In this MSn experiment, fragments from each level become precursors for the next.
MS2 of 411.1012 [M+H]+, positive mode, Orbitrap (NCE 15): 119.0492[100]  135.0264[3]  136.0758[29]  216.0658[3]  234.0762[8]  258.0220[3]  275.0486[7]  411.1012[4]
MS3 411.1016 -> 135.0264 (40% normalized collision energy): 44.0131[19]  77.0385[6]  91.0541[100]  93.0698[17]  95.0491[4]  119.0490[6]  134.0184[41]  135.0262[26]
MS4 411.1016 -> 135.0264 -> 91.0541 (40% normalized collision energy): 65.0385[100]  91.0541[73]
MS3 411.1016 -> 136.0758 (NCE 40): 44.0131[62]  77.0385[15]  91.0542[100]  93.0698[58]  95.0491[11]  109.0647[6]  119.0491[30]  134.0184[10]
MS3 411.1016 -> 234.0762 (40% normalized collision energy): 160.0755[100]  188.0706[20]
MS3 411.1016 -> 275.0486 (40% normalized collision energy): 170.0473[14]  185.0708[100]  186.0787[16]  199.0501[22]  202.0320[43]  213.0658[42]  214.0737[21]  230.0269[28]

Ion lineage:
C21H19N2O5S+ -(C13H9NO4S)-> C8H10NO+
C21H19N2O5S+ -(C9H7NOS)-> C12H12NO4+
C21H19N2O5S+ -(C8H8O2)-> C13H11N2O3S+
{"formula": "C21H18N2O5S", "smiles": "COc1ccc(-c2ccc(C(=O)O)o2)c(NC(=S)NC(=O)c2ccccc2C)c1"}
